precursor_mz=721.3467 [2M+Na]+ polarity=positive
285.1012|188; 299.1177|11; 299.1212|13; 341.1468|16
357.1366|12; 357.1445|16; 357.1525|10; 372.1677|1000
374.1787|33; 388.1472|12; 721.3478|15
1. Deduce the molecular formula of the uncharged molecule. C21H23N3O2
2. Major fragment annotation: 372.1677 C21H23N3NaO2+, 285.1012 C19H13N2O+
3. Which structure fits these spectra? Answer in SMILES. CON1CCC(C(=O)Nc2c(-c3ccccc3)[nH]c3ccccc23)CC1
4. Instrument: Bruker timsTOF Pro 2
5. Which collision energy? stepped 20/40/60 eV
6. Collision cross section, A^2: 252.0
